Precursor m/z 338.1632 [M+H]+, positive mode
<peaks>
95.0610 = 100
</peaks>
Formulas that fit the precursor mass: C12H21F2N5O4 (-0.7 ppm), C15H20FN5O3 (+2.7 ppm), C15H28FNO2S2 (+4.1 ppm), C15H29ClNO3P (-4.3 ppm); 37 CHNOPSFCl formulas within 10 ppm. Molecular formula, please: C15H20FN5O3. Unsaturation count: 8. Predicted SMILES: COc1cc(C(=O)NCC2CC(F)CN2Cc2ccnn2C)on1. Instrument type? Bruker timsTOF Pro 2. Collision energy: 60 eV. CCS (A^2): 176.7.
